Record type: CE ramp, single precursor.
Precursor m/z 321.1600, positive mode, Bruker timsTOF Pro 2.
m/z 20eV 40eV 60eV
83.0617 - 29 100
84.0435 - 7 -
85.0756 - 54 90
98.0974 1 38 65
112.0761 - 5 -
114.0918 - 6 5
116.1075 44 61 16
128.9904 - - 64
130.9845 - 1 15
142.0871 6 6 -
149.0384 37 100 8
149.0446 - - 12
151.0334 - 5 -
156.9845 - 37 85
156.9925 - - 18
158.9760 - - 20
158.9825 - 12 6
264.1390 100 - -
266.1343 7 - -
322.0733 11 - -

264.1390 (C10H22N3O3S+) dominates at low energy and 83.0617 (C4H7N2+) at high energy.
Precursor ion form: [M+H]+. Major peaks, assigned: 264.1390 C10H22N3O3S+, 116.1075 C6H14NO+, 98.0974 C6H12N+, 85.0756 C4H9N2+, 83.0617 C4H7N2+. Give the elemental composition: C12H24N4O4S. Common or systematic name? 4-[(2,6-dimethylmorpholin-4-yl)sulfonyl]-N-methylpiperazine-1-carboxamide. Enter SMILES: CNC(=O)N1CCN(S(=O)(=O)N2CC(C)OC(C)C2)CC1.
